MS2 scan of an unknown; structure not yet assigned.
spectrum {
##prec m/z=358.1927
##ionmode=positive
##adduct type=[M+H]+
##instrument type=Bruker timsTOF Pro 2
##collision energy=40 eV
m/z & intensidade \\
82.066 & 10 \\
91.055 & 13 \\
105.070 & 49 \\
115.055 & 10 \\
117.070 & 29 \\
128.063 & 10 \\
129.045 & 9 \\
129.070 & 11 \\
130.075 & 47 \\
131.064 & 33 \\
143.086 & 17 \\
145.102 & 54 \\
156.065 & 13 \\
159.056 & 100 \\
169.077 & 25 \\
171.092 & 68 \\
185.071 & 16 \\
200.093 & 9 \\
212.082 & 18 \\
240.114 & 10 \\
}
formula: C23H23N3O
smiles: Cc1ccccc1C1CC(N(C(=O)c2cnc3cccnc3c2)C2CC2)C1
